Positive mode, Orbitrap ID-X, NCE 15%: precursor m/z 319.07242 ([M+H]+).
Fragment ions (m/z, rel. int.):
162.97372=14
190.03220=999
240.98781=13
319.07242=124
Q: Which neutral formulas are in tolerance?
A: C13H13F3N2O2S (+0.5 ppm), C19H6N6 (-0.8 ppm), C10H12ClFN6O3 (+2.5 ppm), C16H15FN2S2 (-2.9 ppm); 39 CHNOPSFCl formulas within 5 ppm
Q: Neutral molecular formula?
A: C13H13F3N2O2S
Q: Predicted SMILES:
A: Cc1ccc(-c2c[nH]cc2C(=O)NCC(O)C(F)(F)F)s1
